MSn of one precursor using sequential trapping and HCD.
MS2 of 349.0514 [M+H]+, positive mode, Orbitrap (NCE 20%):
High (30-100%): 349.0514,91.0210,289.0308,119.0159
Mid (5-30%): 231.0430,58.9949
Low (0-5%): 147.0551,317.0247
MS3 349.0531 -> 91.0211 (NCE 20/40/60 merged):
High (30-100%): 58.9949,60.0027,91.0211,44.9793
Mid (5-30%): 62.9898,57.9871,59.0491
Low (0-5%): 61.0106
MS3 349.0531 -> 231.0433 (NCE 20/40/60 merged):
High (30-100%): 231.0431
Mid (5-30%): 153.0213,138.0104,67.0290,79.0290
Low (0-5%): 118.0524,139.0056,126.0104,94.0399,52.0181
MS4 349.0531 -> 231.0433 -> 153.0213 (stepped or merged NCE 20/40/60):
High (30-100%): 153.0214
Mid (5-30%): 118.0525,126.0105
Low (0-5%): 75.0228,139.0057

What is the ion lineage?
C15H14ClN4O2S+ -(C12H7ClN4O)-> C3H7OS+
C15H14ClN4O2S+ -(C4H6O2S)-> C11H8ClN4+
Q: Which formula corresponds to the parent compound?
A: C15H13ClN4O2S
Q: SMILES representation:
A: n1nc(-c2ccc(Cl)cc2)n2nc(SC(C)C(=O)OC)ccc12
